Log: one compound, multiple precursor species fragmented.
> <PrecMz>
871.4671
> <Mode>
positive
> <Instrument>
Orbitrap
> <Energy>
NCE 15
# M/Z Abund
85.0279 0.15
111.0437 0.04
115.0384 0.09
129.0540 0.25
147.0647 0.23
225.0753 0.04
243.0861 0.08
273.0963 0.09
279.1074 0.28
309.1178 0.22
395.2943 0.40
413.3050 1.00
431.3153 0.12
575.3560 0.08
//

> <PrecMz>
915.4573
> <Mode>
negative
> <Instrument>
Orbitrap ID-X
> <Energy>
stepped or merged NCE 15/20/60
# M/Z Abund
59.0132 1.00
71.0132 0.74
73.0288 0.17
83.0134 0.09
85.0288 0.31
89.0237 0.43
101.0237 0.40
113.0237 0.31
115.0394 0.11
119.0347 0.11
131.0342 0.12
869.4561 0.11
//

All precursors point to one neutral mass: 870.4598 from 871.4671 as [M+H]+; 870.4591 from 915.4573 as [M+HCOO]-.
Q: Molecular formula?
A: C44H70O17
Q: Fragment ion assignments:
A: from the [M+H]+ precursor, 413.3050 C27H41O3+; 395.2943 C27H39O2+; 147.0647 C6H11O4+; 129.0540 C6H9O3+; 85.0279 C4H5O2+
Q: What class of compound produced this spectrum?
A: Lipids and lipid-like molecules / Steroids and steroid derivatives
Q: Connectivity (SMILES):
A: CC1CCC2(OC1)OC1CC3C4CC=C5CC(OC6OC(CO)C(OC7OC(CO)C(O)C7O)C(O)C6OC6OC(C)C(O)C(O)C6O)CCC5(C)C4CCC3(C)C1(O)C2C
Q: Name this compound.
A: PolyphyllinH
